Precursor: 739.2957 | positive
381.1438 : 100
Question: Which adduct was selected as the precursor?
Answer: [2M+Na]+
Question: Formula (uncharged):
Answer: C19H22N2O5
Question: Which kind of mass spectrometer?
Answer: Bruker timsTOF Pro 2
Question: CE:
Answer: 20/40/60 eV combined
Question: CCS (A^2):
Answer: 255.9
